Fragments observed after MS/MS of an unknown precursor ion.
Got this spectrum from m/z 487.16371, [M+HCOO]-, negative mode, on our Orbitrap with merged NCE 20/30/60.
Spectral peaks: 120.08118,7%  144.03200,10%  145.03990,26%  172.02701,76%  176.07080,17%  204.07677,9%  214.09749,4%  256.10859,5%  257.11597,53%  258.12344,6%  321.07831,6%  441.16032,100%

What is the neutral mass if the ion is [M+HCOO]-? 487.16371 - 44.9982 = 442.1655 Da.
formula_candidates=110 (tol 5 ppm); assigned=C22H26N4O4S; error=-4.5 ppm; rdbe=12
Explained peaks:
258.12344 C14H16N3O2-, loss of C9H11NO4S
256.10859 C14H14N3O2-, loss of C9H13NO4S
214.09749 C12H12N3O-, loss of C11H15NO5S
204.07677 C10H10N3O2-, loss of C13H17NO4S
120.08118 C8H10N-, loss of C15H17N3O6S
Everything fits N,2-DIMETHYL-N-(4-METHYLPHENYL)-5-[4-(PIPERIDINE-1-CARBONYL)-1H-PYRAZOL-5-YL]FURAN-3-SULFONAMIDE, C22H26N4O4S, SMILES Cc1ccc(N(C)S(=O)(=O)c2cc(-c3[nH]ncc3C(=O)N3CCCCC3)oc2C)cc1.
